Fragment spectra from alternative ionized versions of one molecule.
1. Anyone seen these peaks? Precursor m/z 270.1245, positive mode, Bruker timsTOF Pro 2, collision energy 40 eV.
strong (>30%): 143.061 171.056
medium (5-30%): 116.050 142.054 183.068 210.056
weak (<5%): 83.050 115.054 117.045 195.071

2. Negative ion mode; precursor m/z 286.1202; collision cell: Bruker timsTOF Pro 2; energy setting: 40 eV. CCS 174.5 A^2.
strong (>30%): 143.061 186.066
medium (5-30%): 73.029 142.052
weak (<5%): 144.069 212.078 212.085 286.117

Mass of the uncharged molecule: 287.1278 from 270.1245 as [M+H-H2O]+, 287.1275 from 286.1202 as [M-H]-.
Determine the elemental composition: C15H17N3O3
Major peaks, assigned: from the [M+H-H2O]+ precursor, 183.068 C12H9NO+, 171.056 C10H7N2O+, 143.061 C9H7N2+, 142.054 C9H6N2+, 116.050 C8H6N+
SMILES: CC(NC(=O)c1ccc(-n2cccn2)cc1)C(C)C(=O)O
